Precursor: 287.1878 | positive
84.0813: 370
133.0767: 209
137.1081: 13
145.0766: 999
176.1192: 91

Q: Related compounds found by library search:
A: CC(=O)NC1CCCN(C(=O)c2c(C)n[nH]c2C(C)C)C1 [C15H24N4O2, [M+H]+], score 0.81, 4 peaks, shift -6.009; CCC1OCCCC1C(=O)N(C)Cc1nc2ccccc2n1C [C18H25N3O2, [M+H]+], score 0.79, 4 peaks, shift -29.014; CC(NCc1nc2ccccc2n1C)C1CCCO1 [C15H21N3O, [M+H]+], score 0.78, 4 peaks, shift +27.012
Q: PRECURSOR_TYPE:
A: [M+H]+
Q: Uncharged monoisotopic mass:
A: 286.1794
Q: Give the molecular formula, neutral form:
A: C16H22N4O
Q: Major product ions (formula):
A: 145.0766 C9H9N2+; 133.0767 C8H9N2+; 84.0813 C5H10N+
Q: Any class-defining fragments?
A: 84.0813 = tetrahydropyridinium (piperidine type)
Q: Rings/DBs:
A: 8
Q: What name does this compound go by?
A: N-methyl-N-[(1-methyl-1H-1,3-benzodiazol-2-yl)methyl]piperidine-2-carboxamide
Q: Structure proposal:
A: CN(Cc1nc2ccccc2n1C)C(=O)C1CCCCN1
Q: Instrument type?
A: Bruker timsTOF Pro 2
Q: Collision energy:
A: 40 eV
